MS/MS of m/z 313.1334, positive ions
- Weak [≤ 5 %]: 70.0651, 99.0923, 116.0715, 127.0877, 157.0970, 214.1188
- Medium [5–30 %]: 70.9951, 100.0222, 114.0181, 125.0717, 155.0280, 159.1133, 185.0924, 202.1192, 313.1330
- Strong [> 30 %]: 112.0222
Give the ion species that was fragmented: [M+H]+. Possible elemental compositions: C13H26ClO4P (+1.3 ppm), C13H20N4O3S (+1.6 ppm), C11H22FN2O5P (+3.5 ppm); 42 CHNOPSFCl formulas within 10 ppm. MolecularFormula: C13H20N4O3S. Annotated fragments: 202.1192 C8H16N3O3+, 155.0280 C6H7N2OS+, 112.0222 C5H6NS+. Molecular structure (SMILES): COCC(=O)N1CCN(C(=O)NCc2cnc(C)s2)CC1. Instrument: Bruker timsTOF Pro 2. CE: stepped 20/40/60 eV. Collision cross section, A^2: 159.3.
